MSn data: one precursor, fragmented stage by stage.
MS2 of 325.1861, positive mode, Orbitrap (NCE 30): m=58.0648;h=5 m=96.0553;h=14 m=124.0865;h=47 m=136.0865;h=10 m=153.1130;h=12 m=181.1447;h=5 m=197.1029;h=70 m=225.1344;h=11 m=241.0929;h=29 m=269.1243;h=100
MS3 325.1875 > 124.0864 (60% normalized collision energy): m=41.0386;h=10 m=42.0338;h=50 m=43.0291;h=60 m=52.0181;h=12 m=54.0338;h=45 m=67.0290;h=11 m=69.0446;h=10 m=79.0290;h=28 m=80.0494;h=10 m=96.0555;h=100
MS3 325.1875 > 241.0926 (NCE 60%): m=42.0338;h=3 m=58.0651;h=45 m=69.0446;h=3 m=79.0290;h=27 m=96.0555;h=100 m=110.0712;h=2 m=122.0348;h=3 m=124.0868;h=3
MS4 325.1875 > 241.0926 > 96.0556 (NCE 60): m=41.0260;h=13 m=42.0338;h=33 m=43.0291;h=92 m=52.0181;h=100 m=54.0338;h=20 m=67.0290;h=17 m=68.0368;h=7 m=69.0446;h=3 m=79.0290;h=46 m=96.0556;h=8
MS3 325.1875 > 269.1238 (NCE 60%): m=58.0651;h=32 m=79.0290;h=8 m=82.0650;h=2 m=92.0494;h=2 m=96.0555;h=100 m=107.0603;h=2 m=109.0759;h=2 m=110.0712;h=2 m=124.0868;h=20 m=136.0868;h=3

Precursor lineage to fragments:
C15H25N4O4+ -(C9H15NO4)-> C6H10N3+
C15H25N4O4+ -(C6H12)-> C9H13N4O4+ -(C5H7NO4)-> C4H6N3+
C15H25N4O4+ -(C4H8)-> C11H17N4O4+
Which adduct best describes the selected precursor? [M+H]+. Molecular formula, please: C15H24N4O4. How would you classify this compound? Organoheterocyclic compounds > Pyrrolopyrazoles. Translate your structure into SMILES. CCOC(=O)n1nc(N)c2c1C(C)(C)N(C(=O)OC(C)(C)C)C2.
